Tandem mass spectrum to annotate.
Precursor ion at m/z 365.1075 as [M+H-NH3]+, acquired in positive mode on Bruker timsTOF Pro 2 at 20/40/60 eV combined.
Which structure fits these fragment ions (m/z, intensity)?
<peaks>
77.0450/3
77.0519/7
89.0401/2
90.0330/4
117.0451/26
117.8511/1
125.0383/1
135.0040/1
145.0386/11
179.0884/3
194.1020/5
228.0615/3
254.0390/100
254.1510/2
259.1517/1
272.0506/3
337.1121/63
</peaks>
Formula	C19H19N5O2S
Smiles	s1cccc1-c1nc(C(=O)N2CCCCC2C(N)=O)nn1-c1ccccc1
